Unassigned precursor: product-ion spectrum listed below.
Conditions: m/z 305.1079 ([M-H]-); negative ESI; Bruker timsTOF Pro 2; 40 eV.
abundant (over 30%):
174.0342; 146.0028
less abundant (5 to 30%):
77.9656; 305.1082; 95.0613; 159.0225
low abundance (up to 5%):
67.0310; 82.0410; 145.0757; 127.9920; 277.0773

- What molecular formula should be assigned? C14H18N4O2S
- Canonical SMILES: CCn1nccc1S(=O)(=O)NC1Cc2ccccc2C1N
